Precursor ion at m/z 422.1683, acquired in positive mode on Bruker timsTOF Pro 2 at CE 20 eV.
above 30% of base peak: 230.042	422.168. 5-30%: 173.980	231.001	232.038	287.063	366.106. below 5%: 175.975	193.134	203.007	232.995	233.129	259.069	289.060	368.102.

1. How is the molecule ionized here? [M+H]+
2. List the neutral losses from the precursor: C4H8 (butene) to 366.106
3. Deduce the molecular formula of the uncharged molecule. C19H27N5O2S2
4. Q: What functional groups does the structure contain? amide; thioether; benzene ring
5. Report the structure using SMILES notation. O=C(CNC(=O)CSc1nnc(NC(C)(C)C)s1)Nc1c(C)cc(C)cc1C
